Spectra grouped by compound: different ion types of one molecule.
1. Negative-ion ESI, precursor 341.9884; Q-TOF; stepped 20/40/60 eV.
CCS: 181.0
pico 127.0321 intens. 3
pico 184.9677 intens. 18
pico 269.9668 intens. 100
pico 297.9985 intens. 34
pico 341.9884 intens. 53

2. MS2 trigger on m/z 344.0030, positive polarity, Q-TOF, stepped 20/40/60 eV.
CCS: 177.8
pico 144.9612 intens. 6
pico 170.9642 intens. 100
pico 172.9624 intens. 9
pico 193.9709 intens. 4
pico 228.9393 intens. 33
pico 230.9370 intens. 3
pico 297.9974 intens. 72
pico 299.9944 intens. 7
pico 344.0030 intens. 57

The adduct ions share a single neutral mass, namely 342.9957 from 341.9884 as [M-H]-, 342.9957 from 344.0030 as [M+H]+.
Formula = C13H11Cl2N3O2S
Fragments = from the [M-H]- precursor, 297.9985 C12H10Cl2N3S-; 269.9668 C10H6Cl2N3S-
Name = 1-[5-(3,5-dichlorophenyl)-1,3,4-thiadiazol-2-yl]pyrrolidine-2-carboxylic acid
Smiles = O=C(O)C1CCCN1c1nnc(-c2cc(Cl)cc(Cl)c2)s1
